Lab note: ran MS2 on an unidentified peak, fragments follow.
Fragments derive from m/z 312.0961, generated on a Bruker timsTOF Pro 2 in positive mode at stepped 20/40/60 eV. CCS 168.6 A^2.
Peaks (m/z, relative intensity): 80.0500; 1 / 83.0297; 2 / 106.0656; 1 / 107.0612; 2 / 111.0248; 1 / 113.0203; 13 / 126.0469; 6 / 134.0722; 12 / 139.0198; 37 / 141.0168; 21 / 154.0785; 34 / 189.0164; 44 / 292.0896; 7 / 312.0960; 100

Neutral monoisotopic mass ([M+H]+): 312.0961 - 1.0073 = 311.0888 Da
Mass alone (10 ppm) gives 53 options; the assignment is C14H12F3N3O2, error +2.1 ppm, RDBE 9.
Candidate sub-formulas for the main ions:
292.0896 C14H12F2N3O2+, loss of hydrogen fluoride (FH)
189.0164 C8H4F3O2+, loss of C6H9N3
139.0198 C7H4FO2+, loss of C7H9F2N3
Fragment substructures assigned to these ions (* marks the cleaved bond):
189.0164 *C(=O)c1c(F)cccc1OC(F)F
139.0198 *Oc1cccc(F)c1C(*)=O
Conclusion: 4-[2-(difluoromethoxy)-6-fluorobenzoyl]-2H,4H,5H,6H,7H-pyrazolo[4,3-b]pyridine, C14H12F3N3O2, O=C(c1c(F)cccc1OC(F)F)N1CCCc2n[nH]cc21.
